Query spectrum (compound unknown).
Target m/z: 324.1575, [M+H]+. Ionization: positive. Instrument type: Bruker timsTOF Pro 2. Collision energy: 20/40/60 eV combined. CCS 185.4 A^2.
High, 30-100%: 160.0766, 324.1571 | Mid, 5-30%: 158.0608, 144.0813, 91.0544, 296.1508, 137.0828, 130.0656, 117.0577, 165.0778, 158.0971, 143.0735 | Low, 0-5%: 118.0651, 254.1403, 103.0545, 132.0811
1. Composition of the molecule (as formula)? C16H17N7O
2. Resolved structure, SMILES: Cc1cccc(-n2cc(C(=O)N3CCn4nc(C)nc4C3)nn2)c1
